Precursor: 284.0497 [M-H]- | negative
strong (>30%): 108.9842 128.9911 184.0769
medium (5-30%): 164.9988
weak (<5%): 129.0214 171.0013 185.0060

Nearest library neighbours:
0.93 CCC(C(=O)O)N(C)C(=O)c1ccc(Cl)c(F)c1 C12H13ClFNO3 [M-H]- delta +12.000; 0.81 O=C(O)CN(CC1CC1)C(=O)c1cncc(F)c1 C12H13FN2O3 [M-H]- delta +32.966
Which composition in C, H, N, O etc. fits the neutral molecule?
C13H13ClFNO3
MS2 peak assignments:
184.0769 C12H10NO-; 171.0013 C8H5ClFO-; 128.9911 C6H3ClF-; 108.9842 C6H2Cl-
Functional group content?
carboxylic acid; amide; benzene ring; aryl fluoride; aryl chloride
Structural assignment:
O=C(O)CN(CC1CC1)C(=O)c1ccc(Cl)c(F)c1
Instrument:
Bruker timsTOF Pro 2
CE:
40 eV
CCS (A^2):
164.3
